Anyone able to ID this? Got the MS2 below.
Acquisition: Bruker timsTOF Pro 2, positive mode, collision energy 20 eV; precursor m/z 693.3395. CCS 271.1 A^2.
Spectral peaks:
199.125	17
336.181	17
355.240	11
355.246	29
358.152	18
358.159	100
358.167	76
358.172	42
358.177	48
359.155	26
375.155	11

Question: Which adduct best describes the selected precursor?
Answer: [2M+Na]+
Question: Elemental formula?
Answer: C19H21N5O
Question: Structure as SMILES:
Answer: n1c(C)cc(NC(=O)c2cc(C3CC3)[nH]n2)n1-c1cc(C)cc(C)c1
